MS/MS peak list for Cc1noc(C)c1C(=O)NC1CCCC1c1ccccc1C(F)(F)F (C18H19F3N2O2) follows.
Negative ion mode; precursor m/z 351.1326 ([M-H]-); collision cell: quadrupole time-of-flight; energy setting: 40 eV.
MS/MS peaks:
81.0224 15
96.0460 100
123.0203 13
133.0461 7
138.0436 24
139.0513 37
150.0441 10
159.0429 25
166.0668 7
177.0668 19
190.0161 8
351.1313 18
